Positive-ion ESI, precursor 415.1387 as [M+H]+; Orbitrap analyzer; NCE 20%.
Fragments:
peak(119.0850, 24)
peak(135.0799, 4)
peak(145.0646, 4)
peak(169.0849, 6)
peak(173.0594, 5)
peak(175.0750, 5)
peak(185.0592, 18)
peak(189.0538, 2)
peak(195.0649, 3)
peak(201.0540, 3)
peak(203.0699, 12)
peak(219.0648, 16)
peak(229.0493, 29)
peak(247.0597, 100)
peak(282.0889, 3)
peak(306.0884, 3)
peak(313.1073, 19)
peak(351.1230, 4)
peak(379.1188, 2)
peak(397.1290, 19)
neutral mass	414.1315
precursor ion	C22H23O8+
fragments	397.1290 C22H21O7+; 247.0597 C13H11O5+; 229.0493 C13H9O4+
neutral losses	H2O (water) to 397.1290
formula	C22H22O8
rdbe	12
class	Lignan lactones / Podophyllotoxins
np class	Shikimates and Phenylpropanoids; Lignans; Arylnaphthalene and aryltetralin lignans
groups	lactone; alcohol; methoxy; benzene ring
smiles	C1Oc2cc3c(cc2O1)C(c1cc(OC)c(OC)c(OC)c1)C1C(=O)OCC1C3O
name	podophyllotoxin
